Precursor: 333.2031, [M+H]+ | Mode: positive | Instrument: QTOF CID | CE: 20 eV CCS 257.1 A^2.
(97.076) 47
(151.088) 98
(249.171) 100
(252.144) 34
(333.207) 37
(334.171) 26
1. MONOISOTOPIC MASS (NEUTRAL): 332.1961
2. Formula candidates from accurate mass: C16H24N6O2 (-0.8 ppm), C13H28ClF3N4 (+1.1 ppm), C11H24F4N6O (+3.2 ppm), C18H33ClOS (+5.3 ppm), C10H26F2N6O4 (-7.6 ppm); 24 CHNOPSFCl formulas within 10 ppm
3. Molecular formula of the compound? C16H24N6O2
4. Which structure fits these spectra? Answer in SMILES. Cc1noc(C2CN(C(=O)c3cn(C)nc3C(C)C)CCN2C)n1
